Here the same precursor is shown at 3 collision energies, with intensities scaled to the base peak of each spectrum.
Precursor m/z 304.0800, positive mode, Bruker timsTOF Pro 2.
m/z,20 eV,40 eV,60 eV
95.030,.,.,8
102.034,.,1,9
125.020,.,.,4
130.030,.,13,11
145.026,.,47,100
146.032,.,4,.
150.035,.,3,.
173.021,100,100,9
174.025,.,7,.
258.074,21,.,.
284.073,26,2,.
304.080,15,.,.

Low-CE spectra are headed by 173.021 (C8H4F3O+); high-CE spectra are headed by 145.026 (C7H4F3+).
Selected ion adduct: [M+H]+. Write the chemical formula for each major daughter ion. 284.073 C13H12F2NO4+; 258.074 C12H11F3NO2+; 173.021 C8H4F3O+; 145.026 C7H4F3+. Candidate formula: C13H12F3NO4. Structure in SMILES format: O=C(O)C1CN(C(=O)c2ccccc2C(F)(F)F)CCO1. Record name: 4-[2-(trifluoromethyl)benzoyl]morpholine-2-carboxylic acid.
